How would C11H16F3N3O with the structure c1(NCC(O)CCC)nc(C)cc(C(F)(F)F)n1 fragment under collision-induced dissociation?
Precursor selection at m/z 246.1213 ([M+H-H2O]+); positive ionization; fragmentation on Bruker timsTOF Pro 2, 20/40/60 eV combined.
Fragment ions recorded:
* 79.029: 3
* 89.019: 4
* 108.057: 3 "C5H6N3+"
* 116.030: 7
* 120.056: 2 "C6H6N3+"
* 131.042: 7
* 143.042: 11 "C6H5F2N2+"
* 158.051: 4
* 161.033: 4 "C6H4F3N2+"
* 170.054: 5 "C7H6F2N3+"
* 178.059: 15 "C6H7F3N3+"
* 190.059: 100 "C7H7F3N3+"
* 204.074: 3 "C8H9F3N3+"
* 246.122: 31 "C11H15F3N3+"
